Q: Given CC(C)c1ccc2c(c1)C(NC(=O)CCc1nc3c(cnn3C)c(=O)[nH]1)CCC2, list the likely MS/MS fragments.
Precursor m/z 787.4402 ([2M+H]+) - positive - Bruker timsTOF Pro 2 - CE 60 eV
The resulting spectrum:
m/z INTENSITY
131.086 14
173.133 100
205.072 62
222.099 3
CCS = 278.4
